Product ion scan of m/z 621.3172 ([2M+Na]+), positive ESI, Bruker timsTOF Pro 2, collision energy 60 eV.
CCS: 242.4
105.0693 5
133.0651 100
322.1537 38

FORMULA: C17H21N3O2
FRAGMENTS: 322.1537 C17H21N3NaO2+; 133.0651 C9H9O+; 105.0693 C8H9+
GROUPS: amide, benzene ring
SMILES: CCc1ccccc1C(=O)N1CCCCCC1c1ncon1
NAME: 1-(2-ethylbenzoyl)-2-(1,2,4-oxadiazol-3-yl)azepane
